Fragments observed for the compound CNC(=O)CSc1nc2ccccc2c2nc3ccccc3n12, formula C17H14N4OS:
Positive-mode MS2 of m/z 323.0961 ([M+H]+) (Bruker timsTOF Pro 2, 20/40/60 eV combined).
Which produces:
- above 30% of base peak: 220.088 [C14H10N3+] 236.082 323.097 [C17H15N4OS+]
- 5-30%: 92.050 194.084 234.091 249.114 250.044 [C14H8N3S+] 251.051 252.059 [C14H10N3S+] 264.060 [C15H10N3S+] 292.055 [C16H10N3OS+]
